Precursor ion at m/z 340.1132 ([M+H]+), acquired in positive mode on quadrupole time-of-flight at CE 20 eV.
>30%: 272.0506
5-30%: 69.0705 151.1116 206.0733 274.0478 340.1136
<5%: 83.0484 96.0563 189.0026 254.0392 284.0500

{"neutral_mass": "339.1053", "formula": "C15H18FN3O3S", "fragments": "272.0506 C10H11FN3O3S+, 254.0392 C10H9FN3O2S+, 69.0705 C5H9+", "smiles": "c1(S(=O)(=O)Nc2ccnn2C(C)C2CC2)ccc(F)c(OC)c1", "name": "N-[1-(1-cyclopropylethyl)-1H-pyrazol-5-yl]-4-fluoro-3-methoxybenzene-1-sulfonamide"}
